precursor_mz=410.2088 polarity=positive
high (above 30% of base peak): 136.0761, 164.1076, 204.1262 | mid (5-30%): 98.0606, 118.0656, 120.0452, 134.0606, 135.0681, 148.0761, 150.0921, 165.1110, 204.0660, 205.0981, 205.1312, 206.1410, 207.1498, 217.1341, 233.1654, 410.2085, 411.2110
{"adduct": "[M+H]+", "formula": "C23H27N3O4", "fragments": "207.1498 C12H19N2O+, 204.1262 C12H16N2O+, 204.0660 C11H10NO3+, 164.1076 C10H14NO+, 136.0761 C8H10NO+", "groups": "imide, methoxy, tertiary amine, aniline nitrogen, benzene ring, piperazine", "smiles": "c1(OC)ccccc1N1C(=O)CC(N2CCN(c3ccccc3OCC)CC2)C1=O", "instrument": "Bruker timsTOF Pro 2", "collision_energy": "40 eV", "ccs": "195.7"}
